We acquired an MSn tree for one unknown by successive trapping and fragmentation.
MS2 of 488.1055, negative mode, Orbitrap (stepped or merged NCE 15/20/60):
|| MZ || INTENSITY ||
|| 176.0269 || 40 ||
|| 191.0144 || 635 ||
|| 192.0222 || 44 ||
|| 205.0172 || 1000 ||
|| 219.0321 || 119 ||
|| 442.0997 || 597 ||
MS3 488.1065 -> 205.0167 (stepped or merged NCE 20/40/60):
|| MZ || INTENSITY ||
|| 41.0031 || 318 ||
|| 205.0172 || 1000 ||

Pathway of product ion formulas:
C23H23ClN3O5S- -(C13H17NO4S)-> C10H6ClN2O-
Question: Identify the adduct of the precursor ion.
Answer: [M+HCOO]-
Question: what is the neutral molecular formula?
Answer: C22H22ClN3O3S
Question: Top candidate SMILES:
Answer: O=c1ccc(-c2ccc(Cl)cc2)nn1CCNS(=O)(=O)c1ccc2c(c1)CCCC2
